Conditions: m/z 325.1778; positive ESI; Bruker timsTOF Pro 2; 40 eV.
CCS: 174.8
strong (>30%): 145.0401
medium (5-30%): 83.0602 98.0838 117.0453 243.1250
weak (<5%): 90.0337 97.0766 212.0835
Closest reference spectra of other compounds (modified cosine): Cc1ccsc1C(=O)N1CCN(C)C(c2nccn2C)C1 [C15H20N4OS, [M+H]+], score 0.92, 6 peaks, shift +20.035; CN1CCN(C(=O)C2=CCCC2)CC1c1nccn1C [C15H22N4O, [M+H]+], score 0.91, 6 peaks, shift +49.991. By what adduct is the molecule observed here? [M+H]+. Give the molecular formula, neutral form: C17H20N6O. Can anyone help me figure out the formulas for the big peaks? 243.1250 C13H15N4O+, 145.0401 C8H5N2O+, 83.0602 C4H7N2+. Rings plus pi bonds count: 11. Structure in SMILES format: CN1CCN(C(=O)c2cccc3cn[nH]c23)CC1c1nccn1C.
